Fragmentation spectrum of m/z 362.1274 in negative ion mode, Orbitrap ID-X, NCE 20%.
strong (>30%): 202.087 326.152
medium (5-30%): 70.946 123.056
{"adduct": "[M+Cl]-", "neutral_mass": "327.1583", "formula": "C18H21N3O3", "neutral_losses": "ClH (hydrogen chloride) to 326.152", "smiles": "CC(=NNC(=O)CCC(=O)Nc1ccc(C)c(C)c1)c1ccco1"}
